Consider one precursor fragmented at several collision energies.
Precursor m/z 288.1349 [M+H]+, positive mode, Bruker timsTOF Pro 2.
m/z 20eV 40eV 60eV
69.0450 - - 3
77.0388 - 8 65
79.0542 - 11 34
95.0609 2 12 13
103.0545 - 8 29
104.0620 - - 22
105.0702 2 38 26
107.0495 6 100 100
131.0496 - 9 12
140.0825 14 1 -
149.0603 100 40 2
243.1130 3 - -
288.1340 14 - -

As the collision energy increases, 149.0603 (C9H9O2+) gives way to 107.0495 (C7H7O+) as the dominant ion.
fragments: 149.0603 C9H9O2+, 140.0825 C6H10N3O+, 131.0496 C9H7O+, 107.0495 C7H7O+, 105.0702 C8H9+, 104.0620 C8H8+, 103.0545 C8H7+, 95.0609 C5H7N2+
formula: C15H17N3O3
smiles: CC(C(=O)NCc1ccc(CC(=O)O)cc1)n1cccn1
